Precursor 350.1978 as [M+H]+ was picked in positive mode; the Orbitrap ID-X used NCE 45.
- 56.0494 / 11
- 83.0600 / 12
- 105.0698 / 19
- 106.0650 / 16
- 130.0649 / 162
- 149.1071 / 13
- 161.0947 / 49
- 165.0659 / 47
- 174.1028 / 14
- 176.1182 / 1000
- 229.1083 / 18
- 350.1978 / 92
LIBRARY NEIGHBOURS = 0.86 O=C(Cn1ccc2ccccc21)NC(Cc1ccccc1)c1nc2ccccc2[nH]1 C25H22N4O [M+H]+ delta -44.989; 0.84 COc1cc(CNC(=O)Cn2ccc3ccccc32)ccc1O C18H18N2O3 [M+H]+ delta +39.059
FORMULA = C20H23N5O
FRAGMENTS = 176.1182 C10H14N3+, 161.0947 C9H11N3+, 130.0649 C9H8N+
SMILES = CN(C)c1ncc2c(n1)CCC(NC(=O)Cn1ccc3ccccc31)C2
